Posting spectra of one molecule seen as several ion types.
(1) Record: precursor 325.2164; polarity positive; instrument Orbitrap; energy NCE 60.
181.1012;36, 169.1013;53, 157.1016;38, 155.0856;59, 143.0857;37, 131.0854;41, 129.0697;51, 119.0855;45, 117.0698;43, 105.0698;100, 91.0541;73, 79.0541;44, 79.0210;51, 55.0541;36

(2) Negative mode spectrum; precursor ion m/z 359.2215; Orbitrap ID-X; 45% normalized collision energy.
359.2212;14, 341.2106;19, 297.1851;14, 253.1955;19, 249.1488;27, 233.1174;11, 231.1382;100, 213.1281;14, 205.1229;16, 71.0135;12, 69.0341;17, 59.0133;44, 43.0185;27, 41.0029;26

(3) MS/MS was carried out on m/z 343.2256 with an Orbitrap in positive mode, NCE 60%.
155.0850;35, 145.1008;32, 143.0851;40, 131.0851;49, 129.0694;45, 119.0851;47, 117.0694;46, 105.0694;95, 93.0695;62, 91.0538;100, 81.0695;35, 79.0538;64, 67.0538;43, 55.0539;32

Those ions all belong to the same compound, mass 360.2303 from 325.2164 as [M+H-2H2O]+, 360.2288 from 359.2215 as [M-H]-, 360.2289 from 343.2256 as [M+H-H2O]+.
{"formula": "C22H32O4", "fragments": "from the [M+H-2H2O]+ precursor, 169.1013 C13H13+; 155.0856 C12H11+; 129.0697 C10H9+; 105.0698 C8H9+; 91.0541 C7H7+", "name": "Iloprost", "smiles": "CC#CCC(C)C(O)C=CC1C(O)CC2CC(=CCCCC(=O)O)CC21"}
